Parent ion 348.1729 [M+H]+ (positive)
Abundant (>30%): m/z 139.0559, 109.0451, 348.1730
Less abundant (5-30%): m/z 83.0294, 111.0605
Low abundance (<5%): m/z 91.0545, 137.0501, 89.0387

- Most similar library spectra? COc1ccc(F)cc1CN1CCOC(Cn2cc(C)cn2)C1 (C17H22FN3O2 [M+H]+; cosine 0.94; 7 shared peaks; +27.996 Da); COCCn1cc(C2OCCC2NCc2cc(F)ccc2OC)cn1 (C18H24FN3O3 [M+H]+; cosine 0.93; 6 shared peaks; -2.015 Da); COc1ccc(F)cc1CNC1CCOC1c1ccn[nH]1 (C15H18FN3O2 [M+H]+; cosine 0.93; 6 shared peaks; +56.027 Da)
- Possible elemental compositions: C15H29ClF3NS (-1.5 ppm), C18H22FN3O3 (+3.2 ppm), C16H24F3N3S (+3.8 ppm), C26H21N (-5.1 ppm); 51 CHNOPSFCl formulas within 10 ppm
- Determine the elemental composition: C18H22FN3O3
- Which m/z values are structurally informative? 109.0451 = fluorobenzyl; 91.0545 = benzyl/tropylium
- Any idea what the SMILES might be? COc1ccc(F)cc1CN1CCN(C(=O)c2c(C)noc2C)CC1
- Instrument: Bruker timsTOF Pro 2
- Energy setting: stepped 20/40/60 eV
- Collision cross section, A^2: 186.0
